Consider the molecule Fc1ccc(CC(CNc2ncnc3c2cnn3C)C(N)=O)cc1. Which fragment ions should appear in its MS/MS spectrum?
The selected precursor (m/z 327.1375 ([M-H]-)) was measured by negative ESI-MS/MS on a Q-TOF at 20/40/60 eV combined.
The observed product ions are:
121.052 <9>
148.063 <100>
149.041 <8>
160.063 <7>
166.067 <38>
327.138 <55>
